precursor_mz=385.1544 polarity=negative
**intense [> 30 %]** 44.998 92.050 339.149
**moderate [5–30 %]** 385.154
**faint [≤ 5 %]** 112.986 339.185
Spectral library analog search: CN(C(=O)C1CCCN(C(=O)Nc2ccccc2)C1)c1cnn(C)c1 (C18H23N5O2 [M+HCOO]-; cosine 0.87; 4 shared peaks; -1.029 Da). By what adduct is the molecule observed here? [M+HCOO]-. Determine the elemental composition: C15H24N4O3S. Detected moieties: sulfonamide; urea; benzene ring; piperidine. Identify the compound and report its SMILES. CN(C)S(=O)(=O)N1CCC(CNC(=O)Nc2ccccc2)CC1. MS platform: Orbitrap ID-X, MSn scans merged into one pseudo-MS2. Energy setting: stepped or merged NCE 15/20/40/60.
